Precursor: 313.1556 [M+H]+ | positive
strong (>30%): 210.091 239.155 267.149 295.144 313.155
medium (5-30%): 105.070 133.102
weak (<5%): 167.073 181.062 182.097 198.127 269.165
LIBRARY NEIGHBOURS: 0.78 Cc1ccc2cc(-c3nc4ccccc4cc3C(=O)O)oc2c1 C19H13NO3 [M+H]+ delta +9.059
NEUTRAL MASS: 312.1474
FORMULA: C18H20N2O3
NEUTRAL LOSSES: H2O (water) to 295.144, CH2O2 (formic acid (or H2O + CO)) to 267.149
SMILES: Cc1ccccc1CC(C)N(C)C(=O)c1ccnc(C(=O)O)c1
INSTRUMENT: Bruker timsTOF Pro 2
COLLISION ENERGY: 20 eV
CCS: 173.1
